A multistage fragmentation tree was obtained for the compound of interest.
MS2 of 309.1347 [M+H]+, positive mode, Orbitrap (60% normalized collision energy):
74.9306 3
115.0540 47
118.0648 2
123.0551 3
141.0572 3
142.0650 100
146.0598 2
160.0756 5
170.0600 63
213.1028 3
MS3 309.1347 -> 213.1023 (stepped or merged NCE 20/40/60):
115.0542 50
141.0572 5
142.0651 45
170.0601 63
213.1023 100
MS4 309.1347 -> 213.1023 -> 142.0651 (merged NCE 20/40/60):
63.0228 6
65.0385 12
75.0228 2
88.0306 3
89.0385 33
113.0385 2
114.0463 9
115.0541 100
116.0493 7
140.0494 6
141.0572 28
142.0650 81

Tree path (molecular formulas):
C17H17N4O2+ -(C4H4N2O)-> C13H13N2O+ -(C3H5NO)-> C10H8N+
Q: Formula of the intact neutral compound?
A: C17H16N4O2
Q: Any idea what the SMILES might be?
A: O=C(NCCn1ncccc1=O)c1ccc(-n2cccc2)cc1
